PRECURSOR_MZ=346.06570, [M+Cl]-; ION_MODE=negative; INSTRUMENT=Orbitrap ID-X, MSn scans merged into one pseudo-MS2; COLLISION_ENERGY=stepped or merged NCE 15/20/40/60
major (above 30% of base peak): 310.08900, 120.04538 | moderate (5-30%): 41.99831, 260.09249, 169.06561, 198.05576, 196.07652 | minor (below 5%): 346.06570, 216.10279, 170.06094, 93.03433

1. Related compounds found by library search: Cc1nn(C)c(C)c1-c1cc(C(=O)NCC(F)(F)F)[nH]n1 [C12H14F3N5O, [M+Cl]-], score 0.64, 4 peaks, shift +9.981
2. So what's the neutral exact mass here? 311.0969
3. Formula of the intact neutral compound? C15H15F2NO4
4. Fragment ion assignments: 310.08900 C15H14F2NO4-; 260.09249 C14H14NO4-; 198.05576 C12H8NO2-; 196.07652 C13H10NO-; 120.04538 C7H6NO-; 41.99831 CNO-
5. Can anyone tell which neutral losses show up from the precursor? ClH (hydrogen chloride) to 310.08900
6. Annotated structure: O=C(O)c1cccc(C(=O)NCC23OCCCC2C3(F)F)c1
